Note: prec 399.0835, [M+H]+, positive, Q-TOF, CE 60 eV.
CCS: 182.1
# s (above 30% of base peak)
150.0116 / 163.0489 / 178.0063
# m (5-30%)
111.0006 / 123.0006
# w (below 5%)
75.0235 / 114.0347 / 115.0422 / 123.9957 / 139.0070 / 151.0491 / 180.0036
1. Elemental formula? C17H14ClF3N4O2
2. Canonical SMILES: C(=O)(NCc1nccn1CC(F)(F)F)c1c(-c2ccccc2Cl)noc1C
